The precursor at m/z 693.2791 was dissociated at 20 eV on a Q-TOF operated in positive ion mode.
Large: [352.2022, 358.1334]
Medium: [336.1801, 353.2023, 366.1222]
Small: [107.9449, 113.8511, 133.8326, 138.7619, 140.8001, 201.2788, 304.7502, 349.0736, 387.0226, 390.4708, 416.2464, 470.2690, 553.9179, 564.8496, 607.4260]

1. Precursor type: [2M+Na]+
2. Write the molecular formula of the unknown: C17H19F2N3O2
3. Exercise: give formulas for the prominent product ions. 358.1334 C17H19F2N3NaO2+
